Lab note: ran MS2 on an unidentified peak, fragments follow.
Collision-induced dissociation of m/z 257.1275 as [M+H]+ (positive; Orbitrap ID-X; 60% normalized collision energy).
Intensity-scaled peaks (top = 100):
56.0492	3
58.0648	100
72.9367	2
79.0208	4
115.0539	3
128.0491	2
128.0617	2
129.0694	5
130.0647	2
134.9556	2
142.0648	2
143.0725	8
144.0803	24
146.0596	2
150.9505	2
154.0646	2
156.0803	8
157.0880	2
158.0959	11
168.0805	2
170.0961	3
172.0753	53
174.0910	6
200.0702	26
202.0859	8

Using [M+H]+, the arithmetic 257.1275 - 1.0073 gives 256.1202 Da for M.
Formula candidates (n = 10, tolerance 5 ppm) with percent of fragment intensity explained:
C10H17ClN6 -0.4 ppm, 57%
C8H13FN8O +2.3 ppm, 84%
C15H16N2O2 -3.7 ppm, 97%
C6H18FN6O2P -4.2 ppm, 93%
C7H18ClFN6O -4.8 ppm, 67%
The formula C15H16N2O2 best accounts for the observed fragments, at -3.7 ppm and RDBE 9.
Peak-by-peak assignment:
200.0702 C12H10NO2+, loss of C3H7N
172.0753 C11H10NO+, loss of C4H7NO
158.0959 C11H12N+, loss of C4H5NO2
144.0803 C10H10N+, loss of C5H7NO2
58.0648 C3H8N+, loss of C12H9NO2
Answer: C15H16N2O2, CCN1CCc2nc3ccccc3c(C(=O)O)c2C1
